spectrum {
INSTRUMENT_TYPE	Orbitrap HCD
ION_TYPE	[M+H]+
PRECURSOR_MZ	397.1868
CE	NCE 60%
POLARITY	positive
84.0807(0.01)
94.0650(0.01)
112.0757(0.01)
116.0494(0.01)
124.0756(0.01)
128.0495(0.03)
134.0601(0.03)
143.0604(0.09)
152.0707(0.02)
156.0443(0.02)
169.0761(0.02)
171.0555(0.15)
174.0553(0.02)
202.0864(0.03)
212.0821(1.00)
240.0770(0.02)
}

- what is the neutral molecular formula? C21H24N4O4
- Structure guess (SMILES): CCOC(=O)C1CCCN(C(=O)Cn2ccc3ccc(-c4nnc(C)o4)cc32)C1
- What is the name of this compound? ETHYL 1-{2-[6-(5-METHYL-1,3,4-OXADIAZOL-2-YL)-1H-INDOL-1-YL]ACETYL}PIPERIDINE-3-CARBOXYLATE
